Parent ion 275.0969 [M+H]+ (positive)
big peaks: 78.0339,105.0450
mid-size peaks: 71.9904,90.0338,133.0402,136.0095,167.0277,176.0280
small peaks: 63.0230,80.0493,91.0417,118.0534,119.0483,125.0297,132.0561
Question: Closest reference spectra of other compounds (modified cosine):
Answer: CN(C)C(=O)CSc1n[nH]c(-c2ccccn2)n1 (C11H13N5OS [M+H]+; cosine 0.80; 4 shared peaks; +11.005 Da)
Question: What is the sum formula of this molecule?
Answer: C13H14N4OS
Question: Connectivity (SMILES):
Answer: O=C(c1csc(Nc2ccccn2)n1)N1CCCC1
Question: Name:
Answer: N-[4-(pyrrolidine-1-carbonyl)-1,3-thiazol-2-yl]pyridin-2-amine
Question: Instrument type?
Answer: Bruker timsTOF Pro 2
Question: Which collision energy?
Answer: 60 eV
Question: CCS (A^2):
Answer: 158.4
